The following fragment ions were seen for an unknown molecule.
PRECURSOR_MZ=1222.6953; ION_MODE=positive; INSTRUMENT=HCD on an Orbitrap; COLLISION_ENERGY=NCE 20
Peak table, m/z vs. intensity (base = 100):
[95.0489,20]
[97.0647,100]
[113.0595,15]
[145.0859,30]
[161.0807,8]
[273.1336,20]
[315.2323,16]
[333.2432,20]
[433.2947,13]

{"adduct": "[M+NH4]+", "formula": "C60H100O24", "smiles": "CC=C(C)C(=O)OC(C)C1CCC2(O)C3CCC4CC(OC5CC(OC)C(OC6CC(OC)C(OC7CC(OC)C(OC8OC(C)C(OC9OC(CO)C(O)C(O)C9O)C(OC)C8O)C(C)O7)C(C)O6)C(C)O5)CCC4(C)C3C(O)C(O)C12C"}
